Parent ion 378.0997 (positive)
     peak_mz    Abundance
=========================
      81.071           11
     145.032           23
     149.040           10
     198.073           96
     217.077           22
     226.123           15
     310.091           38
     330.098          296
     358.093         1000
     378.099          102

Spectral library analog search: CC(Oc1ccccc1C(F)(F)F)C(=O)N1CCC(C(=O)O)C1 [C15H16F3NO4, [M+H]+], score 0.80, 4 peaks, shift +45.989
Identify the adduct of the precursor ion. [M+H]+
Formula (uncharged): C16H18F3NO4S
Fragmentation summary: 358.093 C16H18F2NO4S+; 310.091 C15H17FNO3S+; 198.073 C10H10F2NO+
Putative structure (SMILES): CC(Oc1ccccc1C(F)(F)F)C(=O)N1CC(C2CS(=O)(=O)C2)C1
Which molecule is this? 3-(1-{2-[2-(trifluoromethyl)phenoxy]propanoyl}azetidin-3-yl)-1lambda6-thietane-1,1-dione
MS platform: Bruker timsTOF Pro 2
CE: 20 eV
CCS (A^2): 179.9
